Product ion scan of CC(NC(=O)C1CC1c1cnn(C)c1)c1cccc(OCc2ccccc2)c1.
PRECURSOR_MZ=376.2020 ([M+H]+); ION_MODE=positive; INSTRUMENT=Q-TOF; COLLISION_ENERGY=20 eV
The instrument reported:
m/z = 91.055, rel_int = 277, annotation = C7H7+; m/z = 117.071, rel_int = 42, annotation = C9H9+; m/z = 121.068, rel_int = 97, annotation = C8H9O+; m/z = 149.072, rel_int = 138, annotation = C8H9N2O+; m/z = 166.098, rel_int = 486, annotation = C8H12N3O+; m/z = 211.113, rel_int = 803, annotation = C15H15O+; m/z = 256.145, rel_int = 285, annotation = C15H18N3O+; m/z = 376.203, rel_int = 999, annotation = C23H26N3O2+
Ion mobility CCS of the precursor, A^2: 188.6
